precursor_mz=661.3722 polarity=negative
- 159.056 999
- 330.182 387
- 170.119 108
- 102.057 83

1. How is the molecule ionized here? [2M-H]-
2. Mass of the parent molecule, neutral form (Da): 331.1896
3. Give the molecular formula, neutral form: C18H25N3O3
4. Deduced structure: CCC(OC1CCCC1)C(=O)NC(C)c1ccc2[nH]c(=O)[nH]c2c1
5. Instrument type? Bruker timsTOF Pro 2
6. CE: 60 eV
7. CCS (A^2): 259.9
